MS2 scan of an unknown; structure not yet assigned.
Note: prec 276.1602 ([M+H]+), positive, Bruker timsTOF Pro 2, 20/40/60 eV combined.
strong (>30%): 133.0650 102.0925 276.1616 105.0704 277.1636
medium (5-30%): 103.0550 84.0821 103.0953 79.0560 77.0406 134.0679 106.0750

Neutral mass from [M+H]+: 276.1602 - 1.0073 = 275.1529 Da.
With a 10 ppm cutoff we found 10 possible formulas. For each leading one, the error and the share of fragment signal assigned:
C9H21N7OS +0.3 ppm, 48%
C16H21NO3 +2.8 ppm, 83%
C14H18FN5 -6.2 ppm, 56%
C10H22N5O2P +6.6 ppm, 82%
C9H18FN7O2 +8.4 ppm, 82%
The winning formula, C16H21NO3, shows a +2.8 ppm deviation and RDBE 7.
Proposed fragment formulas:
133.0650 C9H9O+, loss of C7H13NO2
105.0704 C8H9+, loss of C8H13NO3
103.0550 C8H7+, loss of C8H15NO3
102.0925 C5H12NO+, loss of C11H10O2
84.0821 C5H10N+, loss of C11H12O3
79.0560 C6H7+, loss of C10H15NO3
77.0406 C6H5+, loss of C10H17NO3; phenyl
Rough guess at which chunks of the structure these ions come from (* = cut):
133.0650 *C1CCOc2ccccc21
102.0925 *N1CCCC1CO
84.0821 *CC1CCCN1*
79.0560 *c1ccccc1*
Pretty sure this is O=C(CC1CCOc2ccccc21)N1CCCC1CO - formula checks out as C16H21NO3.
